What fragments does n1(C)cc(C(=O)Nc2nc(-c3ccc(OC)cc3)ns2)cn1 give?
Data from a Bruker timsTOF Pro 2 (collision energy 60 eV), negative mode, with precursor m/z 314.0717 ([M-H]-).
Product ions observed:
79.0308 31 C4H3N2-
81.0465 403 C4H5N2-
90.0103 68 C4N3-
106.0411 452 C5H4N3-
118.0295 26
149.0477 999
Collision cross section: 178.4
